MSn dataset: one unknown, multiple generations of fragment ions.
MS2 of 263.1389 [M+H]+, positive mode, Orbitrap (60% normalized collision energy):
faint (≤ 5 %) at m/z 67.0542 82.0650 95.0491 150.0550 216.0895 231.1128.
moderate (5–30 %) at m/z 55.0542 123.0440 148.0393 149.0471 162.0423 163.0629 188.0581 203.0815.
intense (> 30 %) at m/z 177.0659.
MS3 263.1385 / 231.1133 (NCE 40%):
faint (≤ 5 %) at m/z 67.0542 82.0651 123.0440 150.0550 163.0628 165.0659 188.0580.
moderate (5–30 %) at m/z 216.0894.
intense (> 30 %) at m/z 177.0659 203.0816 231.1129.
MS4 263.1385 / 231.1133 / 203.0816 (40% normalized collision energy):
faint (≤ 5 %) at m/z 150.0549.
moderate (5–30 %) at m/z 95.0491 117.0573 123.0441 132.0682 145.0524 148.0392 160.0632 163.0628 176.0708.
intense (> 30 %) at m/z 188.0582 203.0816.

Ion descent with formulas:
C14H19N2O3+, minus CH4O gives C13H15N2O2+, minus C2H4 gives C11H11N2O2+
formula: C14H18N2O3
smiles: COc1ccc2oc(N3CCC(OC)CC3)nc2c1
name: 5-methoxy-2-(4-methoxypiperidin-1-yl)-1,3-benzoxazole
